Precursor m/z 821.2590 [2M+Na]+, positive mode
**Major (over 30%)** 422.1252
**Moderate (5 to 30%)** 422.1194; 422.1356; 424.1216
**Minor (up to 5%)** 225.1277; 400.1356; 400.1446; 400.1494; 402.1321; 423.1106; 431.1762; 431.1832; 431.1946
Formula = C19H21N5O3S
Rdbe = 12
Smiles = C(Oc1ccc(S(=O)(=O)NC(C)c2nnnn2C2CC2)cc1)c1ccccc1
Instrument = Bruker timsTOF Pro 2
Collision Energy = 20 eV
